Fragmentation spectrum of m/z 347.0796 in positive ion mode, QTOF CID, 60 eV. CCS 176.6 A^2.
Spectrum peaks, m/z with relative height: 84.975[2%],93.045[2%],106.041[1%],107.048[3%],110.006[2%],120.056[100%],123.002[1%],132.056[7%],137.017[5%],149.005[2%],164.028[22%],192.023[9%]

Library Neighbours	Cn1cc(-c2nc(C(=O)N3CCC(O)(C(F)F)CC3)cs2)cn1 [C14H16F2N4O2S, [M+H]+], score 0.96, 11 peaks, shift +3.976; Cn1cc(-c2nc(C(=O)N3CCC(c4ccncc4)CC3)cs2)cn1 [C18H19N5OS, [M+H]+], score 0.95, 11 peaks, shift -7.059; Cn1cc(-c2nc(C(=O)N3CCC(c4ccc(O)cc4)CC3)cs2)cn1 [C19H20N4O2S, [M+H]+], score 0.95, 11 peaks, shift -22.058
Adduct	[M+H]+
Formula	C13H13F3N4O2S
Precursor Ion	C13H14F3N4O2S+
Fragments	192.023 C8H6N3OS+, 164.028 C7H6N3S+, 137.017 C6H5N2S+
Groups	amide; methoxy; pyrazole; thiazole; trifluoromethyl
Smiles	Cn1cc(-c2nc(C(=O)N3CC(OC)(C(F)(F)F)C3)cs2)cn1
